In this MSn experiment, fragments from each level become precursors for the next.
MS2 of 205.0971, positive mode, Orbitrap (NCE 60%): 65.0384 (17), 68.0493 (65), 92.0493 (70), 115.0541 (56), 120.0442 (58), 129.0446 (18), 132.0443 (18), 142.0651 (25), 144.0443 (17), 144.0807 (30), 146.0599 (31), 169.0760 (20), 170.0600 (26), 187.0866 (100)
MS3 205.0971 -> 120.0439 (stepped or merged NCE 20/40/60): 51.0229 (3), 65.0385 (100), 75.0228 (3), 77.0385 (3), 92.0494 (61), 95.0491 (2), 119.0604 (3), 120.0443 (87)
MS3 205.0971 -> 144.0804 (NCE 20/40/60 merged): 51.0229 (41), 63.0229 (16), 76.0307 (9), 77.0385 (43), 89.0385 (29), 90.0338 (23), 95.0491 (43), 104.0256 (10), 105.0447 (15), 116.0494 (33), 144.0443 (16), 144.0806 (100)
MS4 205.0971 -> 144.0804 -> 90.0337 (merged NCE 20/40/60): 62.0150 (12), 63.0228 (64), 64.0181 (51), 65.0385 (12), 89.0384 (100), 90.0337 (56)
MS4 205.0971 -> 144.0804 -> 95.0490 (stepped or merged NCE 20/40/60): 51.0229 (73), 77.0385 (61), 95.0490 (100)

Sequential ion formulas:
C11H13N2O2+ -(CH3NO2)-> C10H10N+ -(C4H6)-> C6H4N+
adduct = [M+H]+
formula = C11H12N2O2
class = Organoheterocyclic compounds > Diazanaphthalenes
smiles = OCCCc1nc(O)c2ccccc2n1
name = Pegamine
reported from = Peganum harmala, Peganum nigellastrum
